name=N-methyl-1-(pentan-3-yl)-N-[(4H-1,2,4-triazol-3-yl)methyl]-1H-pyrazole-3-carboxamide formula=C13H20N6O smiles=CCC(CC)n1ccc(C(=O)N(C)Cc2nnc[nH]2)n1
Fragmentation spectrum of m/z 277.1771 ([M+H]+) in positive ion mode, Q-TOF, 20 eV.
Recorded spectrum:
95.0250;13 <C4H3N2O+> | 113.0831;3 <C4H9N4+> | 165.1031;100 <C9H13N2O+> | 207.0998;8 <C8H11N6O+> | 277.1778;45 <C13H21N6O+>
